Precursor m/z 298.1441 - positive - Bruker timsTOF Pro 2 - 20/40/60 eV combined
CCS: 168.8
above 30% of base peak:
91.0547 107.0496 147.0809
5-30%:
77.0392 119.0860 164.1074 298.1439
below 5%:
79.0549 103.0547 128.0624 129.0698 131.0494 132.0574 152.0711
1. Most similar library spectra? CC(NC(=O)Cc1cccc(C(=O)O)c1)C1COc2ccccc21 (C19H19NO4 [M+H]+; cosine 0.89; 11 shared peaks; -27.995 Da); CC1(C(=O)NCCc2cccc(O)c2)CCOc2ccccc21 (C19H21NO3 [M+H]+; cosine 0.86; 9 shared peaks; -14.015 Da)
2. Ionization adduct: [M+H]+
3. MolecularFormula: C18H19NO3
4. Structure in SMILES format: CC(NC(=O)Cc1ccc(O)cc1)C1COc2ccccc21
5. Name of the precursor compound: N-[1-(2,3-dihydro-1-benzofuran-3-yl)ethyl]-2-(4-hydroxyphenyl)acetamide
